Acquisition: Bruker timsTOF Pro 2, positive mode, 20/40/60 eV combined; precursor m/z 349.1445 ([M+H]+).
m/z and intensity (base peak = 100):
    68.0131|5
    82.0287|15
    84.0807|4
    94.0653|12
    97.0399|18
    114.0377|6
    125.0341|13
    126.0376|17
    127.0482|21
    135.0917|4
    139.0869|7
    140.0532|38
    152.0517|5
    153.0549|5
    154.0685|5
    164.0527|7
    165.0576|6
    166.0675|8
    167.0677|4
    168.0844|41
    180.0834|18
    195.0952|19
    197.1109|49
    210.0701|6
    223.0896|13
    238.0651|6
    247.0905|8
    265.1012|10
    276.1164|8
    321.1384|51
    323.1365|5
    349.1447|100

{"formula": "C15H20N6O2S", "smiles": "CCc1csc(C2CCCN(C(=O)c3cn(CC(N)=O)nn3)C2)n1"}
